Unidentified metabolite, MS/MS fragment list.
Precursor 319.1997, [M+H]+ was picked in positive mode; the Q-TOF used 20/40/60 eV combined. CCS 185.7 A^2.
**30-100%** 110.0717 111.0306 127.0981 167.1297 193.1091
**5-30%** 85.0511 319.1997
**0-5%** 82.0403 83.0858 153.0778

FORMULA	C14H22N8O
SMILES	O=C(NCCCc1nc[nH]n1)Nc1ncn(C2CCCCC2)n1
